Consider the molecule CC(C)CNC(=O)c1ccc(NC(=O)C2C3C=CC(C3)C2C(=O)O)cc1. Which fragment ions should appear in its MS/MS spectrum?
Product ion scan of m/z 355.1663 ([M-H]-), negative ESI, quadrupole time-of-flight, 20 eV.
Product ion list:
mz,intensity
163.0401,10
191.1190,100
245.1291,27
289.1194,52
311.1760,5
355.1658,29
